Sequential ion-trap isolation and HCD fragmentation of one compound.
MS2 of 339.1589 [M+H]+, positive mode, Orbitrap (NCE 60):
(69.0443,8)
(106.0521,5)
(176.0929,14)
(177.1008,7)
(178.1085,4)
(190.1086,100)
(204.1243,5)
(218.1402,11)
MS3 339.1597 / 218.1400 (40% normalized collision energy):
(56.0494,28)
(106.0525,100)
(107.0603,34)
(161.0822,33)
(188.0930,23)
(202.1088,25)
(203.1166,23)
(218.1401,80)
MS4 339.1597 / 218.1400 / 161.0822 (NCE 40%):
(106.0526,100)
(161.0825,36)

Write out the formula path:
C14H23N6O2S+, minus C3H7NO2S gives C11H16N5+, minus C3H7N gives C8H9N4+
{"formula": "C14H22N6O2S", "smiles": "CCS(=O)(=O)N1CCN(c2nnc(-c3cccn3C)n2C)CC1"}
